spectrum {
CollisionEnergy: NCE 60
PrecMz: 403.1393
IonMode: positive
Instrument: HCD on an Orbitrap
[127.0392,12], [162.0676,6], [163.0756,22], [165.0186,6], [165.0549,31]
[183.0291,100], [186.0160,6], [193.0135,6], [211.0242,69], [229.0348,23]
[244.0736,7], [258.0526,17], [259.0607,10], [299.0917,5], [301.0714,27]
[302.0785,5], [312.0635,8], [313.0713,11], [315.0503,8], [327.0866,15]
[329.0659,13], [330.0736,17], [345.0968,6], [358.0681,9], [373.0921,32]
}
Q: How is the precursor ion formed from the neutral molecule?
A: [M+H]+
Q: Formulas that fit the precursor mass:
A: C10H18F4N10OS (-0.4 ppm), C16H26Cl2F6 (+1.1 ppm), C21H22O8 (+1.4 ppm); 83 CHNOPSFCl formulas within 5 ppm
Q: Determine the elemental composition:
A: C21H22O8
Q: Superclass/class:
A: Phenylpropanoids and polyketides > Flavonoids > O-methylated flavonoids
Q: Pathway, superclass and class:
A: Shikimates and Phenylpropanoids > Flavonoids
Q: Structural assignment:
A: COc1ccc(-c2cc(=O)c3c(OC)c(OC)c(OC)c(OC)c3o2)cc1OC
Q: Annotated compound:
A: Nobiletin
